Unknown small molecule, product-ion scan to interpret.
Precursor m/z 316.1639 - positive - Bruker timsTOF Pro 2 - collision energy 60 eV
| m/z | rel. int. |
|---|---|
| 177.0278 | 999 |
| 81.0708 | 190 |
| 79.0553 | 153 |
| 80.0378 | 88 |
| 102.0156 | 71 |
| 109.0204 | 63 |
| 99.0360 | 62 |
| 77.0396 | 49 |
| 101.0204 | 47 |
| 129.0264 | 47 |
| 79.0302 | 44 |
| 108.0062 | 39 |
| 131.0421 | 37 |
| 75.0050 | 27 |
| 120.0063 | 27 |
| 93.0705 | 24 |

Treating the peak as [M+H]+ leaves a neutral of 316.1639 - 1.0073 = 315.1566 Da.
Accurate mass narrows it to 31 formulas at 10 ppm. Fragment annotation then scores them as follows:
C10H18FN9O2 -0.4 ppm, 100%
C11H22N7O2P -2.0 ppm, 100%
C15H20F3N3O +2.5 ppm, 100%
C18H19F2N3 +6.1 ppm, 97%
Explained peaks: C15H20F3N3O ties C10H18FN9O2. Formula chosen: C15H20F3N3O (+2.5 ppm, RDBE 6).
Assigned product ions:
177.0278 C6H4F3N2O+, loss of C9H17N
131.0421 C5H5F2N2+, loss of C10H16FNO
129.0264 C5H3F2N2+, loss of C10H18FNO
81.0708 C6H9+, loss of C9H12F3N3O
Parts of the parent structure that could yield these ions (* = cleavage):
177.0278 *C(=O)c1cc(C(F)(F)F)nn1C
The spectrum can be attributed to 2-[1-methyl-3-(trifluoromethyl)-1H-pyrazole-5-carbonyl]-1-(propan-2-yl)-2-azaspiro[3.3]heptane, C15H20F3N3O, C1CCC12CN(C(=O)c1cc(C(F)(F)F)nn1C)C2C(C)C.
